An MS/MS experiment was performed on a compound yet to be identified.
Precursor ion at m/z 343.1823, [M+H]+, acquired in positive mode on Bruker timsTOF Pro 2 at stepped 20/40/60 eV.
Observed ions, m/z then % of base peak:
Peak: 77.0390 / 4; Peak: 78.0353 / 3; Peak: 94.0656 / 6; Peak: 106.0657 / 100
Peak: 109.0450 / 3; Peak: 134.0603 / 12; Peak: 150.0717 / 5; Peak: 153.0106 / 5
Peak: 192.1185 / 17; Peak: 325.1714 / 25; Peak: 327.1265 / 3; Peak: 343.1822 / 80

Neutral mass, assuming [M+H]+: 343.1823 - 1.0073 = 342.1750 Da.
Against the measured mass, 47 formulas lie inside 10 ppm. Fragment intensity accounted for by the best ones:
C17H24F2N2O3 -1.4 ppm, 84%
C11H25F2N6O2P +1.6 ppm, 85%
C20H23FN2O2 +2.0 ppm, 96%
C13H31N2O4PS +2.4 ppm, 83%
Highest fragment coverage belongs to C20H23FN2O2, which deviates by +2.0 ppm and has RDBE 10.
Given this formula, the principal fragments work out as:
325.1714 C20H22FN2O+, loss of water (H2O)
192.1185 C12H15FN+, loss of C8H9NO2
150.0717 C9H9FN+, loss of C11H15NO2
134.0603 C8H8NO+, loss of C12H16FNO
106.0657 C7H8N+, loss of C13H16FNO2
94.0656 C6H8N+, loss of C14H16FNO2
77.0390 C6H5+, loss of C14H19FN2O2; phenyl
Substructures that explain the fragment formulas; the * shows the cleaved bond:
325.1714 *C1(Cc2ccccc2F)CCN(C(=O)CCc2ccncc2)CC1
192.1185 *N1CCC(*)(Cc2ccccc2F)CC1
134.0603 *C(=O)CCc1ccncc1
106.0657 *CCc1ccncc1
Result: 1-{4-[(2-fluorophenyl)methyl]-4-hydroxypiperidin-1-yl}-3-(pyridin-4-yl)propan-1-one | C20H23FN2O2 | O=C(CCc1ccncc1)N1CCC(O)(Cc2ccccc2F)CC1
